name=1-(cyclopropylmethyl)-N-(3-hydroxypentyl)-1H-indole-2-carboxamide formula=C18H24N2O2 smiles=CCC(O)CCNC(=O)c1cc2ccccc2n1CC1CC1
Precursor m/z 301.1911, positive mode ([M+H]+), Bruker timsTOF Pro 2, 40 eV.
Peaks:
peak_mz,RelativeIntensity,label
170.0972,100,C12H12N+
144.0453,48,C9H6NO+
130.0661,43,C9H8N+
155.0735,34,C11H9N+
156.0813,33,C11H10N+
198.0919,17,C13H12NO+
154.0656,16,C11H8N+
118.0659,15,C8H8N+
143.0846,11,
183.0687,10,C12H9NO+
170.0607,8,C11H8NO+
168.0815,8,C12H10N+
Collision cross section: 174.6
